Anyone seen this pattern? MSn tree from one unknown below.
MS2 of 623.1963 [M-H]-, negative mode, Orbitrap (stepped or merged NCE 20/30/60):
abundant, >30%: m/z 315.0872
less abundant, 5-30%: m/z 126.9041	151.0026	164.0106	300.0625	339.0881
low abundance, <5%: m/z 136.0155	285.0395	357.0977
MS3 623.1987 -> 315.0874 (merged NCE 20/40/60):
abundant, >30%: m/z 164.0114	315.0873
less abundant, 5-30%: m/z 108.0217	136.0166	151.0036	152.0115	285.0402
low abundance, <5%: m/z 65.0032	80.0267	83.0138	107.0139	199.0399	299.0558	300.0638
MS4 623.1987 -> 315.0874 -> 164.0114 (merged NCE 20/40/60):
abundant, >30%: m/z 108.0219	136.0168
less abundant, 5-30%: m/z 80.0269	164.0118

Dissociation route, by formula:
C29H35O15- -(C12H20O9)-> C17H15O6- -(C9H11O2)-> C8H4O4-
Question: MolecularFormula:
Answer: C29H36O15
Question: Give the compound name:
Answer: Methyl hesperidin
Question: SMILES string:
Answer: COc1ccc(C2CC(=O)c3c(O)cc(OC4OC(COC5OC(C)C(O)C(O)C5O)C(O)C(O)C4O)cc3O2)cc1OC
